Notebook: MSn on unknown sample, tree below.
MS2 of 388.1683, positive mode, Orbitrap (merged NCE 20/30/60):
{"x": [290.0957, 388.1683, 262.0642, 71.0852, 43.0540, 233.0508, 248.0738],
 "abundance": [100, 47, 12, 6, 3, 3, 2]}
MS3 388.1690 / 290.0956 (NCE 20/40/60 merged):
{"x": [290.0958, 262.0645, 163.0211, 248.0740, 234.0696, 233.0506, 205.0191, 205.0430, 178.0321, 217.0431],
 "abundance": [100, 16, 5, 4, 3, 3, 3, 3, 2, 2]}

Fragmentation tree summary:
C20H26N3O3S+, minus C6H10O gives C14H16N3O2S+
1. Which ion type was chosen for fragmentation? [M+H]+
2. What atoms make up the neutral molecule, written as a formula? C20H25N3O3S
3. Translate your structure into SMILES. CCC(CC)C(=O)Nc1nc(-c2ccc3c(c2)N(CC)C(=O)CO3)c(C)s1
